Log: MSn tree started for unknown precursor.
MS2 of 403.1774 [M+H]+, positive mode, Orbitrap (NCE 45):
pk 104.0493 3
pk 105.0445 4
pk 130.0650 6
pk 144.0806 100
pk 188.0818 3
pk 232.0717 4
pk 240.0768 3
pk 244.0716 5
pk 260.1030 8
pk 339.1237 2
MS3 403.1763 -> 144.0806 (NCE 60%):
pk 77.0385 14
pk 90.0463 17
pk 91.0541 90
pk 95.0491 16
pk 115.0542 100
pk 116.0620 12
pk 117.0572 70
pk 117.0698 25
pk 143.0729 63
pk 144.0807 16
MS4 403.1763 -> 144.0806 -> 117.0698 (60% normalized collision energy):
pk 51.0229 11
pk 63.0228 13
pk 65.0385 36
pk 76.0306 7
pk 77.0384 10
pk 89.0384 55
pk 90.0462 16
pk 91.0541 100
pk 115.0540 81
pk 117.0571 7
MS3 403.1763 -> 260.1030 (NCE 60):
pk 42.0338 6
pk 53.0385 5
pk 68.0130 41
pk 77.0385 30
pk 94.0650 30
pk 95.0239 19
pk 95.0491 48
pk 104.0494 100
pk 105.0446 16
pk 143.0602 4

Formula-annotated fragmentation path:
C23H23N4O3+ -(C13H13N3O3)-> C10H10N+ -(CHN)-> C9H9+
C23H23N4O3+ -(C10H9N)-> C13H14N3O3+
formula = C23H22N4O3
smiles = CCOC(=O)c1nn(-c2ccccc2)c(=O)cc1NCCc1c[nH]c2ccccc12
